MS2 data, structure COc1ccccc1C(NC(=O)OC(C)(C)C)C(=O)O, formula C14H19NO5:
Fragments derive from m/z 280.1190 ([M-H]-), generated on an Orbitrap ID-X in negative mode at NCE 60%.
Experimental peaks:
mz,intensity
57.0340,7
73.0652,4
93.0339,8
118.0292,16
120.0448,100
